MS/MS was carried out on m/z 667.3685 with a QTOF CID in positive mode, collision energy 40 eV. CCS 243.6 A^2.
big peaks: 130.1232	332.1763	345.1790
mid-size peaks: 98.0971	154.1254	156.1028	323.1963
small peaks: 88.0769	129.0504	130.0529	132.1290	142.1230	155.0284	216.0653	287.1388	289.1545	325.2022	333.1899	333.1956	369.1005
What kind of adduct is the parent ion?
[2M+Na]+
Neutral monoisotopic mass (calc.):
322.1893
Top-ranked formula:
C17H26N2O4
What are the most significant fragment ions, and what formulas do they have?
345.1790 C17H26N2NaO4+; 156.1028 C8H14NO2+; 130.1232 C7H16NO+
Structural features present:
phenol, methoxy, urea, benzene ring
Structure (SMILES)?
COc1cc(CCNC(=O)N2CCC(C)OC(C)C2)ccc1O
